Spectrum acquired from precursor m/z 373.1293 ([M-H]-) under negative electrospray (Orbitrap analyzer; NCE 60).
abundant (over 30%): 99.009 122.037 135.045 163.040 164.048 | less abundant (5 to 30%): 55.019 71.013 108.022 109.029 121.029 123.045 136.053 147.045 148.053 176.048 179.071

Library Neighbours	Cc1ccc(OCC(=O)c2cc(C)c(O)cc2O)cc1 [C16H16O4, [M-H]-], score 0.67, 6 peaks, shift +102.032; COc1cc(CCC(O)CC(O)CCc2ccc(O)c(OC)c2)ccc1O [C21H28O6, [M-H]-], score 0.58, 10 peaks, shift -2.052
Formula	C20H22O7
Fragments	164.048 C9H8O3-, 163.040 C9H7O3-, 99.009 C4H3O3-
Class	Tetrahydrofuran lignans
Smiles	O(C)c1cc(CC2(O)C(=O)OCC2Cc2ccc(O)c(OC)c2)ccc1O
Reported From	Wikstroemia indica, Trachelospermum axillare and 16 more
